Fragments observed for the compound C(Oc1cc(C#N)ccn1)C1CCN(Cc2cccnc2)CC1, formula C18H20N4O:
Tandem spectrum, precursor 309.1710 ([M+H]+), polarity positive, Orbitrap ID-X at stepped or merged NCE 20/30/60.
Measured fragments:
M/Z:
189.1386 110.0597 309.1697 110.0962 82.0648 92.0492 121.0757 96.0804 93.0570 97.0883 94.0648
Relative:
100 16 13 7 6 5 4 4 2 2 2
